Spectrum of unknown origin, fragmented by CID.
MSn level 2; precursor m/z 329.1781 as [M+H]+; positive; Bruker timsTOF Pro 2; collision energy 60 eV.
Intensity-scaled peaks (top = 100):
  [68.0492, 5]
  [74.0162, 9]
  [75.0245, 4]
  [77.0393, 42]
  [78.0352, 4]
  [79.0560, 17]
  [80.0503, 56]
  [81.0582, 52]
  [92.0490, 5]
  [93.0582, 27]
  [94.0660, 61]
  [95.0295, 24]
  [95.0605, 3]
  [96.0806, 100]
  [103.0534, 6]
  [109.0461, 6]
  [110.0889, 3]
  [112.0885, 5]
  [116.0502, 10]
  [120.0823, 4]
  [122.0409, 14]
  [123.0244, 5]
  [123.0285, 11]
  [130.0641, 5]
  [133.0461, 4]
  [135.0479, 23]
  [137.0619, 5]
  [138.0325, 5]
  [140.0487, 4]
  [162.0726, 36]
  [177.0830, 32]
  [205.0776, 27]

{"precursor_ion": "C18H22FN4O+", "formula": "C18H21FN4O", "rdbe": "10", "groups": "secondary amine; tertiary amine; benzene ring; piperidine; pyrrolidine; aryl fluoride", "smiles": "CC1(c2nnc(-c3cccc(F)c3)o2)CN(CC23CNCC2C3)C1"}
